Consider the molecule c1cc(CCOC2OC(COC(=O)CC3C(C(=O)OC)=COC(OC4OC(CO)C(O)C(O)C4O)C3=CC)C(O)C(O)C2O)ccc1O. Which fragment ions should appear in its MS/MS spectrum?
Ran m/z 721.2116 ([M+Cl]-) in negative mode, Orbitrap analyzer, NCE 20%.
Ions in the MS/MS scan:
```
523.1803, 100
453.1386, 34
685.2327, 27 (C31H41O17-)
299.1117, 21 (C14H19O7-)
421.1485, 19
179.0555, 12 (C6H11O6-)
223.0601, 12 (C11H11O5-)
721.2101, 6
101.0240, 6 (C4H5O3-)
```
